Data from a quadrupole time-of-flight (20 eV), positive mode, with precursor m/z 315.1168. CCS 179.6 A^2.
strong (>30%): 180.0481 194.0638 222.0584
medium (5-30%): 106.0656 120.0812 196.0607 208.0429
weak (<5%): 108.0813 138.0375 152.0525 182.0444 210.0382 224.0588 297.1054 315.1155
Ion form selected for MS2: [M+H]+. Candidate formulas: C17H18N2O2S (+2.0 ppm), C14H16F2N2O4 (+5.4 ppm), C13H18N2O7 (-6.0 ppm), C10H23N2O5PS (+9.5 ppm); 53 CHNOPSFCl formulas within 10 ppm. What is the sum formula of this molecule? C17H18N2O2S. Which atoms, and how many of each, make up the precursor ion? C17H19N2O2S+. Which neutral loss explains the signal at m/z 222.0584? C6H7N. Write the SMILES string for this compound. c1(NC(=O)CSCC(=O)Nc2ccccc2)ccc(C)cc1.
